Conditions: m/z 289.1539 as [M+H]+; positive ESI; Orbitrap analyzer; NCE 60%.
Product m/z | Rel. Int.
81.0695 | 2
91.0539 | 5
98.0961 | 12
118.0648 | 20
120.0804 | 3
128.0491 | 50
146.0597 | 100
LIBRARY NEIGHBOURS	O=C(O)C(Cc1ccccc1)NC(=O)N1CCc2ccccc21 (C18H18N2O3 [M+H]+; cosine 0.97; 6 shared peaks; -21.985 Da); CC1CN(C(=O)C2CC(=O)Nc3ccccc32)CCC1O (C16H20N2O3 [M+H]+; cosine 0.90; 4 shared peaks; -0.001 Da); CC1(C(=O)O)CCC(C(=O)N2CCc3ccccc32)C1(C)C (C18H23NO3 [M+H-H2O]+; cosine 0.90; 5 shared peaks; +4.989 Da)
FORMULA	C16H20N2O3
SMILES	O=C(NC1(C(=O)O)CCCCC1)N1CCc2ccccc21
